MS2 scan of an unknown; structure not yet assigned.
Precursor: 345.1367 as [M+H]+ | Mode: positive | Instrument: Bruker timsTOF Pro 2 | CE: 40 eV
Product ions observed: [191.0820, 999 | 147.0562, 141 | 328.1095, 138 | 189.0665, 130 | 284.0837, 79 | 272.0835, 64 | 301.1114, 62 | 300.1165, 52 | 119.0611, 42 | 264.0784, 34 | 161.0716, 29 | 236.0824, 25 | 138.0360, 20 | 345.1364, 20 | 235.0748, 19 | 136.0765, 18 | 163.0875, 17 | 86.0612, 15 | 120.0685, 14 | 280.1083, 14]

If [M+H]+ is correct, the neutral compound is 345.1367 - 1.0073 = 344.1294 Da.
72 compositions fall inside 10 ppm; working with C17H17FN4O3 (+2.8 ppm; RDBE 11).
Main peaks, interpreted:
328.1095 C17H15FN3O3+, loss of ammonia (H3N)
301.1114 C15H14FN4O2+, loss of C2H4O
284.0837 C15H11FN3O2+, loss of C2H7NO
272.0835 C14H11FN3O2+, loss of C3H7NO
191.0820 C10H11N2O2+, loss of C7H7FN2O
Substructures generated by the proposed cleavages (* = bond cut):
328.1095 *C(=O)c1ccc(F)c(NC(=O)c2ccc(N3CCOCC3)nc2)c1
191.0820 *C(=O)c1ccc(N2CCOCC2)nc1
In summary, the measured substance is NC(=O)c1ccc(F)c(NC(=O)c2ccc(N3CCOCC3)nc2)c1, of composition C17H17FN4O3.
